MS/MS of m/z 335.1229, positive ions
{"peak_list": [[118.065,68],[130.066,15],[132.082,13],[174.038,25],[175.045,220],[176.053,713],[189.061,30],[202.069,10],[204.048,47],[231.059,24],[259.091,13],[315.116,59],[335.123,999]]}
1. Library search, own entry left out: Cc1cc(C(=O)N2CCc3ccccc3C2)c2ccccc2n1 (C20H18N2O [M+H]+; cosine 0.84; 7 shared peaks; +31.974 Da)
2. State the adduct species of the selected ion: [M+H]+
3. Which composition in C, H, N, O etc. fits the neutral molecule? C17H19FN2O2S
4. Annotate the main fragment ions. 315.116 C17H19N2O2S+, 176.053 C10H10NS+, 175.045 C10H9NS+
5. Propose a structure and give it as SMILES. Cc1cnccc1-c1ccc(C(=O)N2CCCOC(CF)C2)s1
6. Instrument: Bruker timsTOF Pro 2
7. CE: 40 eV
8. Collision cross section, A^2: 184.3
